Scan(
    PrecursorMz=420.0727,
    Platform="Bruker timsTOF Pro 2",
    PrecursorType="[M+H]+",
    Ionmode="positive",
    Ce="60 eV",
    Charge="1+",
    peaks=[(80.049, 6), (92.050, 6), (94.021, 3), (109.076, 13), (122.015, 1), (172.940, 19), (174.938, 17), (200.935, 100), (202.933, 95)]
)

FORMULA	C19H19BrFN3O2
SMILES	O=C(NCc1cccnc1)C1CCN(C(=O)c2ccc(Br)cc2F)CC1
